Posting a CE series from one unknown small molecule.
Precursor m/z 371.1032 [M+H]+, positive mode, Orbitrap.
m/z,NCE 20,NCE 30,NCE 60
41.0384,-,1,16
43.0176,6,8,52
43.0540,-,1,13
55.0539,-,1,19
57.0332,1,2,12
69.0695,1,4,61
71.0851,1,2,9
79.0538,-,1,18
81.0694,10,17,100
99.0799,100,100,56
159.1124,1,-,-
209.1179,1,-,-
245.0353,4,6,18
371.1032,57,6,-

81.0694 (C6H9+) becomes the base peak at high energy, while 99.0799 (C6H11O+) holds that role at low energy.
fragments	245.0353 C10H8F3N2S+; 99.0799 C6H11O+; 81.0694 C6H9+; 79.0538 C6H7+; 69.0695 C5H9+; 57.0332 C3H5O+; 55.0539 C4H7+; 43.0540 C3H7+
formula	C17H17F3N2O2S
smiles	O=C(Nc1nc(-c2cccc(C(F)(F)F)c2)cs1)C1(C)CCOCC1
